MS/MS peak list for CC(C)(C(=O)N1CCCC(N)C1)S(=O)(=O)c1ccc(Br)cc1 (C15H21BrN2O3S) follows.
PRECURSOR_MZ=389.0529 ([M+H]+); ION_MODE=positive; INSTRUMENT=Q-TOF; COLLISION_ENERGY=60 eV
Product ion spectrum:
TALL [30-100%]	202.916 [C6H4BrOS+]	174.922 [C5H4BrS+]
MEDIUM [5-30%]	84.082 [C5H10N+]	152.108 [C9H14NO+]	82.066 [C5H8N+]	154.946	72.082 [C4H10N+]	110.096 [C7H12N+]
CCS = 179.6
